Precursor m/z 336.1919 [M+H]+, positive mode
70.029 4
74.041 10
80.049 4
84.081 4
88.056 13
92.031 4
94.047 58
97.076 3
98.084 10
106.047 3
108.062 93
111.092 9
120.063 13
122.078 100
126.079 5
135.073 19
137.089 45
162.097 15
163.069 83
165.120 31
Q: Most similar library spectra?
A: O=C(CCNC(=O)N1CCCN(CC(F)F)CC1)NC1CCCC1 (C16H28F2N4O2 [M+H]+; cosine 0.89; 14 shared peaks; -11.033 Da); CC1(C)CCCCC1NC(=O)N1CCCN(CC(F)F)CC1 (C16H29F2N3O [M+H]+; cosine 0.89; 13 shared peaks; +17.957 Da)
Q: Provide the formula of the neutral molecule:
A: C15H27F2N3OS
Q: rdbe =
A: 3
Q: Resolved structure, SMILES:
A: CCSC1CCC(NC(=O)N2CCCN(CC(F)F)CC2)C1
Q: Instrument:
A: Bruker timsTOF Pro 2
Q: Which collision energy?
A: 60 eV
Q: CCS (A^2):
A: 175.5
